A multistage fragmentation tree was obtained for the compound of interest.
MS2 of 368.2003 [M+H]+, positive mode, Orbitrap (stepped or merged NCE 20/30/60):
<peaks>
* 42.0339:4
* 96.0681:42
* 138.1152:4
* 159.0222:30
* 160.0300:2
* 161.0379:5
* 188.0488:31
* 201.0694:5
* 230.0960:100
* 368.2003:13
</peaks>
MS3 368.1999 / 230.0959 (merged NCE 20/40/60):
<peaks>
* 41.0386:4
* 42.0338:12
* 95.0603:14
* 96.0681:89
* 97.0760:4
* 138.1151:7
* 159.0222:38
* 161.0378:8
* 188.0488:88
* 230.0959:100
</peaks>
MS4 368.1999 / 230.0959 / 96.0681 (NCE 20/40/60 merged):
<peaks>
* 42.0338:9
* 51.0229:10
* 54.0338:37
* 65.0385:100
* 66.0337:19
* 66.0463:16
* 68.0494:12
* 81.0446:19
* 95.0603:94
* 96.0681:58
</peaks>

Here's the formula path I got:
C18H30N3O3S+, minus C9H14O gives C9H16N3O2S+, minus C4H8NO2S gives C5H8N2+
formula	C18H29N3O3S
smiles	Cc1nn(C(C)C)c(C)c1S(=O)(=O)N1CC2(CCOCC2)C1C1CC1
name	1-cyclopropyl-2-{[3,5-dimethyl-1-(propan-2-yl)-1H-pyrazol-4-yl]sulfonyl}-7-oxa-2-azaspiro[3.5]nonane
